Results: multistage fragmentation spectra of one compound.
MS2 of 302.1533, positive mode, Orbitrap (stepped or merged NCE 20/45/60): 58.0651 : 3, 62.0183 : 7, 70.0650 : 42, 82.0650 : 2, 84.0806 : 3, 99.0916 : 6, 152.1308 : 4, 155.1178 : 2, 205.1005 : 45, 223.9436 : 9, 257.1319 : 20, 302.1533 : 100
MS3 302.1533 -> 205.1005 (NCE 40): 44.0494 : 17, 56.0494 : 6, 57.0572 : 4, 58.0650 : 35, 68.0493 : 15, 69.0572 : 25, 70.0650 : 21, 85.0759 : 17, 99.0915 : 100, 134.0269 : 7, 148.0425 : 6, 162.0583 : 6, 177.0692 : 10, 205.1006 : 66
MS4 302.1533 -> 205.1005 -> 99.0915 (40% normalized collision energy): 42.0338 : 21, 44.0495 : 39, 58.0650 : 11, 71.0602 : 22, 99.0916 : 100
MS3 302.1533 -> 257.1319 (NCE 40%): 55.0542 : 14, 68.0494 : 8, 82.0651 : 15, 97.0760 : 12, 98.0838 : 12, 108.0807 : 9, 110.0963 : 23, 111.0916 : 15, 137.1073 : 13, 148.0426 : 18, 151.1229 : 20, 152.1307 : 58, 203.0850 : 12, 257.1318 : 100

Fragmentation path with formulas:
C13H24N3O3S+ -(C5H7NO)-> C8H17N2O2S+ -(C3H6O2S)-> C5H11N2+
C13H24N3O3S+ -(CH3NO)-> C12H21N2O2S+
Identify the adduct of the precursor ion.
[M+H]+
Which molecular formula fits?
C13H23N3O3S
Assigned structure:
C1CN(S(=O)(=O)C2CC2)CCCN1C1CCCNC1=O
